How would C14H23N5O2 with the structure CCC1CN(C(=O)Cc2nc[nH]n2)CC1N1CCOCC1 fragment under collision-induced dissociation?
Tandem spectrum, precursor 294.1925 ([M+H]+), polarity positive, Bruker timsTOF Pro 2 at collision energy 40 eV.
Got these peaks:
mz=82.0402; rel=15; assignment=C3H4N3+ | mz=98.0966; rel=100; assignment=C6H12N+ | mz=100.0761; rel=10; assignment=C5H10NO+ | mz=110.0352; rel=45; assignment=C4H4N3O+ | mz=129.1028; rel=31; assignment=C6H13N2O+ | mz=156.1389; rel=16; assignment=C9H18NO+ | mz=168.1387; rel=15; assignment=C10H18NO+ | mz=185.1656; rel=38; assignment=C10H21N2O+
